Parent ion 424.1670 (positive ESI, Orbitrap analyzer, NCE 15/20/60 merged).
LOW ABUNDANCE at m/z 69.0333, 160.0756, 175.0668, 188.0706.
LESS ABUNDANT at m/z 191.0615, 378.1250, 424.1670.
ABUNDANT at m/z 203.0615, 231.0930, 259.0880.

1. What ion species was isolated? [M+H]+
2. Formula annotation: C23H22FN3O4
3. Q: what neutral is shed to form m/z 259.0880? C9H11NO2
4. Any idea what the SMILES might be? C(=O)(CCCn1nc(-c2ccc(F)cc2)ccc1=O)Nc1ccccc1C(=O)OCC
